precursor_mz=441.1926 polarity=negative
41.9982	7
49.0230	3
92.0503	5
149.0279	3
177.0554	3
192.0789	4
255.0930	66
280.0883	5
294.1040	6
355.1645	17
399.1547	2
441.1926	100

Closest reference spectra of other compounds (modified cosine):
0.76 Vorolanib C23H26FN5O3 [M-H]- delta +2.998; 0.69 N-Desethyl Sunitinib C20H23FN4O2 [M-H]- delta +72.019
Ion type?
[M-H]-
Identify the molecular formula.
C23H27FN4O4
What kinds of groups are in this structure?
amide; lactam; alcohol; tertiary amine; benzene ring; morpholine; aryl fluoride
Give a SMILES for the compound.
C(O)(CNC(=O)c1c(C)[nH]c(C=C2C(=O)Nc3ccc(F)cc32)c1C)CN1CCOCC1
Instrument:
Orbitrap ID-X
Collision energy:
merged NCE 20/45/60
